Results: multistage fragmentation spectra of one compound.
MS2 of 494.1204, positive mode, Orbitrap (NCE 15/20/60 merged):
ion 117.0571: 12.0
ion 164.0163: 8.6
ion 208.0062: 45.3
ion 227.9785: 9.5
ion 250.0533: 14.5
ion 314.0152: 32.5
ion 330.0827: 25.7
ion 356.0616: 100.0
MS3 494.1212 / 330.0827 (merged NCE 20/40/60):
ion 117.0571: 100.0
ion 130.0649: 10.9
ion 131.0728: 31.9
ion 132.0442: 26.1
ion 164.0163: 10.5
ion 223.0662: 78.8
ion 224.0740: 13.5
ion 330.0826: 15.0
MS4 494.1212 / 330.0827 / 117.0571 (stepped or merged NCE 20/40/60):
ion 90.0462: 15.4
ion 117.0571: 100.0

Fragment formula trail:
C22H25FN3O5S2+, minus C8H5FN2O gives C14H20NO4S2+
How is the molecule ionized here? [M+H]+
Suggest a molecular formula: C22H24FN3O5S2
Structure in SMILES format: CCCS(=O)(=O)c1c(S(=O)(=O)CCC)c2ccccn2c1C(=O)NN=Cc1cccc(F)c1
